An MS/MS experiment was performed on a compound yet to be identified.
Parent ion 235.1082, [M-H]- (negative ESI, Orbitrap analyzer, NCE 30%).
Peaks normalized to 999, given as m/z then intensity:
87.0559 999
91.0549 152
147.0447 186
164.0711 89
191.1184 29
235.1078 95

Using [M-H]-, the arithmetic 235.1082 + 1.0073 gives 236.1155 Da for M.
Against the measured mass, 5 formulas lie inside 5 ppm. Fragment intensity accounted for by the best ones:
C7H17ClN6O +1.0 ppm, 69%
C10H18F2N2S -1.7 ppm, 10%
C6H17N6O2P +1.8 ppm, 88%
C12H16N2O3 -2.6 ppm, 100%
Final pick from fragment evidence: C12H16N2O3, at -2.6 ppm, RDBE 6.
With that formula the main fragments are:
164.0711 C9H10NO2-, loss of C3H5NO
147.0447 C9H7O2-, loss of C3H8N2O
91.0549 C7H7-, loss of C5H8N2O3
87.0559 C3H7N2O-, loss of C9H8O2
Assign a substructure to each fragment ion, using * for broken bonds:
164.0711 *NC(Cc1ccccc1)C(=O)O
147.0447 *C(Cc1ccccc1)C(=O)O
91.0549 *Cc1ccccc1
87.0559 *NC(=O)C(C)N
The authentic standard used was Ala-phe, C12H16N2O3, SMILES CC(N)C(=O)NC(Cc1ccccc1)C(=O)O.
Other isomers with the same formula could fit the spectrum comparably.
